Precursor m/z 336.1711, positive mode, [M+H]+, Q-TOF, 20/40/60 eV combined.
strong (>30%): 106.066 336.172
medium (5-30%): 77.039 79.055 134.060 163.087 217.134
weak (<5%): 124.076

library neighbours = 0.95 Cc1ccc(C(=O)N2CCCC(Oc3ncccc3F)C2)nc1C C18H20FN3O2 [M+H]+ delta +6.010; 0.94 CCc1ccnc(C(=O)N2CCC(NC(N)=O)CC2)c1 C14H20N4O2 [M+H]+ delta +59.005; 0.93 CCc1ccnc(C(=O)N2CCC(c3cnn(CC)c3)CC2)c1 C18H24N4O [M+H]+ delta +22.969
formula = C20H21N3O2
fragments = 217.134 C13H17N2O+; 163.087 C9H11N2O+; 134.060 C8H8NO+; 106.066 C7H8N+; 79.055 C6H7+; 77.039 C6H5+
diagnostic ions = 77.039 = phenyl
smiles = CCc1ccnc(C(=O)N2CCC(Oc3cccc(C#N)c3)CC2)c1
